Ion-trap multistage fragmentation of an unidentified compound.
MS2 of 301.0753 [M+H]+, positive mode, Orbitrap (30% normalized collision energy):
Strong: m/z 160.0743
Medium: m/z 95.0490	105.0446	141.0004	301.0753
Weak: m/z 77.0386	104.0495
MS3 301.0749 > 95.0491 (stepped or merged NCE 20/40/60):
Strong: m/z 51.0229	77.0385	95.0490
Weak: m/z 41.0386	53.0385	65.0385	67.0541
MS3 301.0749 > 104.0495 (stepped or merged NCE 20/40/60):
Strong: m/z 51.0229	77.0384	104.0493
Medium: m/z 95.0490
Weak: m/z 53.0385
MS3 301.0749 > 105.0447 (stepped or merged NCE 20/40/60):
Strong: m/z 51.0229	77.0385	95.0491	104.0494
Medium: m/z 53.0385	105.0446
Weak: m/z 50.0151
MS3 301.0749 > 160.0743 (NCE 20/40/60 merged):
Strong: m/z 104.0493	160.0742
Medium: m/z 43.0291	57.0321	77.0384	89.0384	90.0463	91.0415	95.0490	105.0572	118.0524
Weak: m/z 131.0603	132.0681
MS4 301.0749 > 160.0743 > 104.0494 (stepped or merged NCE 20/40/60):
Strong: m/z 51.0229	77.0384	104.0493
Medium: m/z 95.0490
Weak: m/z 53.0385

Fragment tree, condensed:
C14H13N4O2S+ -(C6H5O2S)-> C8H8N4+
- Composition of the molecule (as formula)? C14H12N4O2S
- Can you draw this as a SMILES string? Nc1nc(-c2ccccc2)nn1S(=O)(=O)c1ccccc1
